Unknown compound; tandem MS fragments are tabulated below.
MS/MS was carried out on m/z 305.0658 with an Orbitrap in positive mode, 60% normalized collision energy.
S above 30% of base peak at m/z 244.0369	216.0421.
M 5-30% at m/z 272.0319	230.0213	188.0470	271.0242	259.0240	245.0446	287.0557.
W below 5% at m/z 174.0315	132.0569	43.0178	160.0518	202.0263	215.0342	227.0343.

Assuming [M+H-H2O]+, what neutral mass results? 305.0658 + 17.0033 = 322.0691 Da.
Entry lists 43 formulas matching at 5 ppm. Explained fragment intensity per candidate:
C15H14O8 +0.7 ppm, 97%
C9H15N4O7P +3.9 ppm, 88%
C8H17ClF2N4O3S +4.0 ppm, 90%
C7H17F2N4O4PS +4.6 ppm, 90%
Since C15H14O8 explains more fragment intensity than any rival, it was chosen (+0.7 ppm, RDBE 9).
Product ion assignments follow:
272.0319 C14H8O6+, loss of CH5O
244.0369 C13H8O5+, loss of C2H5O2
230.0213 C12H6O5+, loss of C3H7O2
216.0421 C12H8O4+, loss of C3H5O3
188.0470 C11H8O3+, loss of C4H5O4
Compound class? Organoheterocyclic compounds > Benzopyrans > 1-benzopyrans
All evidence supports C15H14O8 with the connectivity COC(=O)c1c(O)c(O)cc2oc3c(c(=O)c12)COC(C)(O)C3.
